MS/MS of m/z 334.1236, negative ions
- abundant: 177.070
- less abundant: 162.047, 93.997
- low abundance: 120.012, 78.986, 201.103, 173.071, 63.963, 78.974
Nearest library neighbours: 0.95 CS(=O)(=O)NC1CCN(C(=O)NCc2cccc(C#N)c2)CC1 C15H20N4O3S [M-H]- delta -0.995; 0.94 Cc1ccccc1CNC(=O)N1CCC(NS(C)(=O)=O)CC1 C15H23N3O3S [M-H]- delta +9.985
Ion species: [M-H]-
Formula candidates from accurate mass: C16H21N3O3S (+1.5 ppm), C10H24Cl2FN5O2 (+5.3 ppm), C13H23Cl2N5O (+8.7 ppm); 58 CHNOPSFCl formulas within 10 ppm
Identify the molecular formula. C16H21N3O3S
What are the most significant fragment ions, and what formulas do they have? 177.070 C6H13N2O2S-, 162.047 C5H10N2O2S-, 120.012 C3H6NO2S-, 93.997 CH4NO2S-
Top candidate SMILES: c1(C#N)ccc(CCC(=O)N2CCC(NS(C)(=O)=O)CC2)cc1
Instrument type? Bruker timsTOF Pro 2
CE: 40 eV
Collision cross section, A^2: 187.3
